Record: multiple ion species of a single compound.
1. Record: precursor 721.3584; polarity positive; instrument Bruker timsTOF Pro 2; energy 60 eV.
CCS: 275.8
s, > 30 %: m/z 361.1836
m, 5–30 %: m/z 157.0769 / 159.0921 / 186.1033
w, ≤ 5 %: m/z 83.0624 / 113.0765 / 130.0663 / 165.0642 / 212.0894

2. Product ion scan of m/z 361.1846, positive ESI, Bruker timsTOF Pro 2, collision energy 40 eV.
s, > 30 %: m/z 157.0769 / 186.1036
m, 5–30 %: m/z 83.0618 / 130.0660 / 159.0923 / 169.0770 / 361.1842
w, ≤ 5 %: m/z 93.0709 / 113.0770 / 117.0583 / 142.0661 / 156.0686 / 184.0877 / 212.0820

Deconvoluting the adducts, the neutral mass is 360.1756 from 721.3584 as [2M+H]+; 360.1773 from 361.1846 as [M+H]+.
formula: C19H22F2N4O
fragments: from the [M+H]+ precursor, 169.0770 C8H10FN2O+, 159.0923 C7H12FN2O+, 157.0769 C7H10FN2O+, 130.0660 C6H9FNO+, 83.0618 C4H7N2+
smiles: O=C(NC1CCC(C(F)F)CC1)N1Cc2cnn(-c3ccccc3)c2C1
name: N-[4-(difluoromethyl)cyclohexyl]-1-phenyl-1H,4H,5H,6H-pyrrolo[3,4-c]pyrazole-5-carboxamide
